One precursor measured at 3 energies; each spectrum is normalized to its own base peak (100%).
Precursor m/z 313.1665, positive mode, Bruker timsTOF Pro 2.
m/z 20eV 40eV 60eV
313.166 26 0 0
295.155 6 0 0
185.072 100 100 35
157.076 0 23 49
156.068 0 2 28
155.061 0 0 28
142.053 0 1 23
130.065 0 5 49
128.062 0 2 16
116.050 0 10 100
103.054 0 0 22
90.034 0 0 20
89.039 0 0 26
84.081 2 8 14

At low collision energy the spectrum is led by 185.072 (C11H9N2O+); at high energy, 116.050 (C8H6N+) takes over.
Give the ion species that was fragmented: [M+H]+. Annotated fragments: 185.072 C11H9N2O+; 157.076 C10H9N2+; 156.068 C10H8N2+; 155.061 C10H7N2+; 142.053 C9H6N2+; 130.065 C9H8N+; 116.050 C8H6N+; 90.034 C6H4N+. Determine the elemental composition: C17H20N4O2. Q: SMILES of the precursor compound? Cc1ccn(-c2ccc(C(=O)NC3CCCCNC3=O)cc2)n1. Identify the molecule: 4-(3-methyl-1H-pyrazol-1-yl)-N-(2-oxoazepan-3-yl)benzamide.
